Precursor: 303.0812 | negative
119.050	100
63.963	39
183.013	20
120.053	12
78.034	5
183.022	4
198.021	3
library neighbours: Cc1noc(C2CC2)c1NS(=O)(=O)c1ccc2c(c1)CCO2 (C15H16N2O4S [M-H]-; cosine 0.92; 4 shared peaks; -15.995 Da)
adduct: [M-H]-
candidate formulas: C15H16N2O3S (+1.0 ppm), C7H21ClN6OS2 (-7.2 ppm), C8H16F3N4O3P (-9.0 ppm); 60 CHNOPSFCl formulas within 10 ppm
formula: C15H16N2O3S
fragments: 183.022 C7H7N2O2S-, 183.013 C8H7O3S-, 119.050 C8H7O-, 78.034 C5H4N-, 63.963 O2S-
smiles: CC(NS(=O)(=O)c1ccc2c(c1)CCO2)c1cccnc1
instrument: Bruker timsTOF Pro 2
collision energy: 60 eV
ccs: 168.9
